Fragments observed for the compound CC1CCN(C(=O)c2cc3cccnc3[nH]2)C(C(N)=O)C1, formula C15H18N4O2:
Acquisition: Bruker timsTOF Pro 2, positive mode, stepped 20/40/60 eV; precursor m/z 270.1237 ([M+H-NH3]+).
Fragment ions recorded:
90.034:152 98.097:83[C6H12N+] 117.045:459[C7H5N2+] 145.040:999[C8H5N2O+] 242.129:262[C14H16N3O+] 270.124:354[C15H16N3O2+]
